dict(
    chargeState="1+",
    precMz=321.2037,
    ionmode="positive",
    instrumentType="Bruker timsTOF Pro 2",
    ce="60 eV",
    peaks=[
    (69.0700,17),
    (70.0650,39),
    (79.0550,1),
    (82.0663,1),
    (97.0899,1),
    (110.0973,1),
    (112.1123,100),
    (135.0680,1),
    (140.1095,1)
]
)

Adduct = [M+H]+
Neutral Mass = 320.1961
Candidate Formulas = C15H24N6O2 (+1.1 ppm), C10H24F4N6O (+5.2 ppm), C15H29FN2O2S (+9.5 ppm); 20 CHNOPSFCl formulas within 10 ppm
Formula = C15H24N6O2
Fragments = 112.1123 C7H14N+; 70.0650 C4H8N+; 69.0700 C5H9+
Rdbe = 7
Smiles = Cc1nnc2n1CC(C(N)=O)N(C(=O)CN1CCC(C)CC1)C2
